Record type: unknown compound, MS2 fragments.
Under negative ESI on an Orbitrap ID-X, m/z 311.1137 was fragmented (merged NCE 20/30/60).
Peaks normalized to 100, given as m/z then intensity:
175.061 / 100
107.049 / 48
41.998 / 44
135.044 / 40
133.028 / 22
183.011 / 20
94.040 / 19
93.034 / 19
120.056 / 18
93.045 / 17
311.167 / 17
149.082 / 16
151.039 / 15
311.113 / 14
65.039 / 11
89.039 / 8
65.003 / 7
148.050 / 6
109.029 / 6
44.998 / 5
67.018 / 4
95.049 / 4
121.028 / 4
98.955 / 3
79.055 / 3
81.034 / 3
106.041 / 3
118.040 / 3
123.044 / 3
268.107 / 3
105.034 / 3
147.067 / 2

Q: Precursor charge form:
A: [M-H]-
Q: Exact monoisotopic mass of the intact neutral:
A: 312.1222
Q: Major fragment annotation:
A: 175.061 C8H7N4O-; 133.028 C8H5O2-; 107.049 C7H7O-; 94.040 C4H4N3-; 41.998 CNO-
Q: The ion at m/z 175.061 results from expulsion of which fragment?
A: C8H8O2
Q: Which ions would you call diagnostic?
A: 41.998 = cyanate
Q: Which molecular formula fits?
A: C16H16N4O3
Q: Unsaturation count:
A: 11
Q: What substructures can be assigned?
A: amide, benzene ring, pyrimidine
Q: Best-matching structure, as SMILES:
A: O=C(Cc1ccc2c(c1)OCO2)N1CC(Nc2ccncn2)C1
